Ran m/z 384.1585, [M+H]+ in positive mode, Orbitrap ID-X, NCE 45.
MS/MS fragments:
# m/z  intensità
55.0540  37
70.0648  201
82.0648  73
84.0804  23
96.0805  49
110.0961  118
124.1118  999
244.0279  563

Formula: C17H25N3O5S
Smiles: C=CCN1CCCC1CNC(=O)c1cc(S(N)(=O)=O)cc(OC)c1OC
Name: Veralipride
